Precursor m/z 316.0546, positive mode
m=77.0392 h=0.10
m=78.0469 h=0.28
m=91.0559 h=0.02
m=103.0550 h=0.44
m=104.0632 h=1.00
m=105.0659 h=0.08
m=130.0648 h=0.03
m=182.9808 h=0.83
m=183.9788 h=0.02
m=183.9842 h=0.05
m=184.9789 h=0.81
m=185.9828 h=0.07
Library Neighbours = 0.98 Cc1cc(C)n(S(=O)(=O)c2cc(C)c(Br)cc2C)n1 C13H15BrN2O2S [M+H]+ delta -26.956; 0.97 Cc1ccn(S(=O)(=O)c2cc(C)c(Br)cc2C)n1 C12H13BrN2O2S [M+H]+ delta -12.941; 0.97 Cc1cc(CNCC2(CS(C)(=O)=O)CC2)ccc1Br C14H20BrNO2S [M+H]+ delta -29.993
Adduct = [M+H]+
Neutral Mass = 315.0470
Formula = C13H18BrNO3
Diagnostic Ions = 91.0559 = benzyl/tropylium, 77.0392 = phenyl
Name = 2-(4-bromo-2-methylphenyl)-N-(1,3-dihydroxy-2-methylpropan-2-yl)acetamide
Smiles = Cc1cc(Br)ccc1CC(=O)NC(C)(CO)CO
Instrument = Bruker timsTOF Pro 2
Collision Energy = 60 eV
Ccs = 163.5
